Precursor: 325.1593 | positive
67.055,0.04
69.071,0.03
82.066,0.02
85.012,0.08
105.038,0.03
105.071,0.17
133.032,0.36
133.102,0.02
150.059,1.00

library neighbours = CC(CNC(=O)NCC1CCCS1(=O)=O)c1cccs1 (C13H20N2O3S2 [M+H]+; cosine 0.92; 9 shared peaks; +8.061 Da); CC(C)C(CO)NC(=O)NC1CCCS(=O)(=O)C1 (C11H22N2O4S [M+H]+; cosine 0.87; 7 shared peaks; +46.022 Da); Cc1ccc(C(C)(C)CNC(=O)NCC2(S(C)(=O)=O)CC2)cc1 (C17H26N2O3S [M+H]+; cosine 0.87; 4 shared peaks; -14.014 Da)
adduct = [M+H]+
formula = C16H24N2O3S
smiles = S1(=O)(=O)CCCC1CNC(=O)NCC(C)c1cccc(C)c1
instrument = Bruker timsTOF Pro 2
collision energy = 40 eV
